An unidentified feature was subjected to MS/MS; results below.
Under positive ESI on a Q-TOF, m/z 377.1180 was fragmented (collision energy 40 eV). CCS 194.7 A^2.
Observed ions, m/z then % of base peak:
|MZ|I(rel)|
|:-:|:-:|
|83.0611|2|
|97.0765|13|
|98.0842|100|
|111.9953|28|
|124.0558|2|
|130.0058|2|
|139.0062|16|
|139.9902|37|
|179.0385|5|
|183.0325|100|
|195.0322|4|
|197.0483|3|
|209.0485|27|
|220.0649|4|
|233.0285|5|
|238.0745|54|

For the [M+H]+ case the neutral comes to 377.1180 - 1.0073 = 376.1107 Da.
133 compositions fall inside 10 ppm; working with C18H18ClFN4O2 (+1.3 ppm; RDBE 11).
How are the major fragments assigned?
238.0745 C11H13ClN3O+, loss of C7H6FNO
183.0325 C8H8ClN2O+, loss of C10H11FN2O
139.9902 C6H3ClNO+, loss of C12H16FN3O
139.0062 C6H4ClN2+, loss of C12H15FN2O2
111.9953 C5H3ClN+, loss of C13H16FN3O2
98.0842 C5H10N2+, loss of C13H9ClFN2O2
97.0765 C5H9N2+, loss of C13H10ClFN2O2
What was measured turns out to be C1CN(CC(=O)Nc2ccc(F)cc2)CCN1C(=O)c1ccc(Cl)cn1, i.e. C18H18ClFN4O2.
